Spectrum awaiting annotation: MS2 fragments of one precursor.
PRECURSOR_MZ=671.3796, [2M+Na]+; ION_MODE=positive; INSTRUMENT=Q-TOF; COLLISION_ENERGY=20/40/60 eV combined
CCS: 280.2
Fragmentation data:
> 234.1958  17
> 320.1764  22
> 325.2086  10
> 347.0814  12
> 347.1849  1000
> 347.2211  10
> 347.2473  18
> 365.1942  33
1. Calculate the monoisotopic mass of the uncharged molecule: 324.1950
2. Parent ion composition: C38H48N8NaO2+
3. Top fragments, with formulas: 347.1849 C19H24N4NaO+
4. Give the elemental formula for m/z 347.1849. C19H24N4NaO+
5. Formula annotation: C19H24N4O
6. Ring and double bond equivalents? 10
7. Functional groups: tertiary amine, nitrile, benzene ring, piperazine
8. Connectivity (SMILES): CN1CCN(c2oc(-c3ccc(C(C)(C)C)cc3)nc2C#N)CC1
